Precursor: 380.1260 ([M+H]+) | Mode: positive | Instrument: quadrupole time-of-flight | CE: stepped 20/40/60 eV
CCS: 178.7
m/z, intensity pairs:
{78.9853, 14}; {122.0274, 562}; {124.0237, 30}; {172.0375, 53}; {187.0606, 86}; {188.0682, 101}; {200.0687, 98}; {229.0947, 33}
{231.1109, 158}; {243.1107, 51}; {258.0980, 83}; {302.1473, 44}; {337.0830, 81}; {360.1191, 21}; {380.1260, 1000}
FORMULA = C15H20F3N3O3S
SMILES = CN(CC(=O)N1CCN(c2cccc(C(F)(F)F)c2)CC1)S(C)(=O)=O
